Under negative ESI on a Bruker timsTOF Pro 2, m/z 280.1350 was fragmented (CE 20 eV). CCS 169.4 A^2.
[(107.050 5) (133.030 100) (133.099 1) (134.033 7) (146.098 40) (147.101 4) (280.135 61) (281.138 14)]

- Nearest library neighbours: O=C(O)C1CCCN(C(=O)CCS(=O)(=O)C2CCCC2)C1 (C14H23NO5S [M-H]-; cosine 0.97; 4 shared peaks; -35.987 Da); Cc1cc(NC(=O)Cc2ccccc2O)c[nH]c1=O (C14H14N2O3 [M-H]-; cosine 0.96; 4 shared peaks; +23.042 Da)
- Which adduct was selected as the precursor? [M-H]-
- Give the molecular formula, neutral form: C18H19NO2
- Key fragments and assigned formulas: 146.098 C10H12N-, 133.030 C8H5O2-, 107.050 C7H7O-
- Groups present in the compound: amide, phenol, benzene ring
- 2D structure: O=C(Cc1ccccc1O)Nc1cccc2c1CCCC2
- Which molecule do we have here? 2-(2-hydroxyphenyl)-N-(5,6,7,8-tetrahydronaphthalen-1-yl)acetamide
